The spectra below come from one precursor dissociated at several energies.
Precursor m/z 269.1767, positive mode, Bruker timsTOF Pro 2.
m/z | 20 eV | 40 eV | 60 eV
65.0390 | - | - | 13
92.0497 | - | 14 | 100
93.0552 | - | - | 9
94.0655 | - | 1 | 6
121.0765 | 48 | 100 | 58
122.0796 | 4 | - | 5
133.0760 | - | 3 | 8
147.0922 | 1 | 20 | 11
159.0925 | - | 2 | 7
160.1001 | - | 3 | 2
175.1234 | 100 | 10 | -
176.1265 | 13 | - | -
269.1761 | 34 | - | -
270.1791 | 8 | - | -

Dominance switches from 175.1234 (C11H15N2+) to 92.0497 (C6H6N+) across the collision energy range.
Adduct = [M+H]+
Formula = C16H20N4
Name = N-[1-(5-methylpyridin-2-yl)piperidin-4-yl]pyridin-2-amine
Smiles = Cc1ccc(N2CCC(Nc3ccccn3)CC2)nc1
